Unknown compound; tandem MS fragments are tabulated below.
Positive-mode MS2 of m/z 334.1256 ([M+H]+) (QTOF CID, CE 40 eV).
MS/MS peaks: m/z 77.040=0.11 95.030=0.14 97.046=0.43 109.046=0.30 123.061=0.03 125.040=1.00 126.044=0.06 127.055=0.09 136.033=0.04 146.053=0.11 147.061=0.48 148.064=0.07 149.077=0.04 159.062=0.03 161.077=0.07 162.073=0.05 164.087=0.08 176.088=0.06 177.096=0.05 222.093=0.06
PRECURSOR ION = C18H18F2NO3+
FORMULA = C18H17F2NO3
SMILES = O=C(COc1ccccc1F)N1CC(O)CC1c1ccc(F)cc1
NAME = 2-(2-fluorophenoxy)-1-[2-(4-fluorophenyl)-4-hydroxypyrrolidin-1-yl]ethan-1-one
